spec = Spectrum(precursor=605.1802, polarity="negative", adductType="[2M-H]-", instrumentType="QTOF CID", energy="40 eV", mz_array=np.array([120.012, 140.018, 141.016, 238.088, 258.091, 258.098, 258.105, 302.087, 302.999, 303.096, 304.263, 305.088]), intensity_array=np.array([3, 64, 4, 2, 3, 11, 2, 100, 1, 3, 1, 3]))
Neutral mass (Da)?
303.0941
Neutral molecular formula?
C13H18FNO4S
Write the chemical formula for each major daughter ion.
140.018 C3H7FNO2S-
functional_groups:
carboxylic acid; sulfonamide; benzene ring
Connectivity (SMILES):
CC(C)c1ccc(C(=O)O)cc1S(=O)(=O)N(C)CCF
